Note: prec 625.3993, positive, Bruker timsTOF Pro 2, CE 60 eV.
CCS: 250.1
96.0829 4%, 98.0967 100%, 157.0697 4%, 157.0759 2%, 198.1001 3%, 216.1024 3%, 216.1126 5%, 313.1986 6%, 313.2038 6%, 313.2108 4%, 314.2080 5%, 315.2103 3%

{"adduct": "[2M+H]+", "formula": "C18H24N4O", "fragments": "313.2038 C18H25N4O+, 216.1126 C12H14N3O+, 98.0967 C6H12N+", "smiles": "c1(-n2cccn2)ccc(CC(=O)N(C)C2CCCNCC2)cc1"}
